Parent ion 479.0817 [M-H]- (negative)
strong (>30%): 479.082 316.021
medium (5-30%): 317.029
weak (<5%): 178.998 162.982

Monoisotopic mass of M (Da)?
480.0904
Which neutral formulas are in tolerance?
C27H22Cl2O4 (-1.1 ppm), C17H15F6N6O2P (-1.8 ppm), C21H20O13 (-2.9 ppm), C32H11F3N2 (+3.2 ppm), C18H20F3N2O8P (-4.1 ppm); 243 CHNOPSFCl formulas within 5 ppm
Composition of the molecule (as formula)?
C21H20O13
Natural-product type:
Shikimates and Phenylpropanoids > Flavonoids
Name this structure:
myricetin-3-O-hexoside
Proposed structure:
C1(O)C(CO)OC(Oc2c(-c3cc(O)c(O)c(O)c3)oc3cc(O)cc(O)c3c2=O)C(O)C1O
Known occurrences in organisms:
Betula pubescens, Betula pendula, Vitis vinifera, Trifolium repens and 57 more
Which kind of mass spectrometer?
Orbitrap ID-X
CE:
20% (normalized)
